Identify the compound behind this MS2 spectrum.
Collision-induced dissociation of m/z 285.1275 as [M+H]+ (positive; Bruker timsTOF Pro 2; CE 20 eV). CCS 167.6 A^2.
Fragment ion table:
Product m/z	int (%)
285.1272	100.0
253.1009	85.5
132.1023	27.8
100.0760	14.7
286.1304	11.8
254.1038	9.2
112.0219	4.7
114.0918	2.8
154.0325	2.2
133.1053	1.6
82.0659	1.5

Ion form [M+H]+; neutral M computed as 285.1275 - 1.0073 = 284.1202.
Got 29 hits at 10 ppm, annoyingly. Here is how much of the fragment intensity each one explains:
C11H14F2N6O +1.8 ppm, 64%
C13H20N2O3S +2.7 ppm, 85%
C12H22ClFO4 +4.1 ppm, 53%
C8H21ClN6OS +5.7 ppm, 64%
C7H21N6O2PS +6.3 ppm, 84%
Result: C13H20N2O3S explains the most MS/MS signal at +2.7 ppm, RDBE 5.
Annotated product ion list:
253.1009 C12H17N2O2S+, loss of methanol (CH4O)
132.1023 C6H14NO2+, loss of C7H7NOS
112.0219 C5H6NS+, loss of C8H15NO3
100.0760 C5H10NO+, loss of C8H11NO2S
Structural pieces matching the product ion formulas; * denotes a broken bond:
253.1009 *CC1CC(O)CN1C(=O)CCc1scnc1C
132.1023 *N1CC(O)CC1COC
112.0219 *Cc1scnc1C
100.0760 *CC1CC(O)CN1*
Conclusion: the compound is COCC1CC(O)CN1C(=O)CCc1scnc1C, formula C13H20N2O3S.
